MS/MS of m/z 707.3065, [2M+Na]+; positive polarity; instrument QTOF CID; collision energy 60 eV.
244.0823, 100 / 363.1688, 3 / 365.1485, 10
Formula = C19H22N2O4
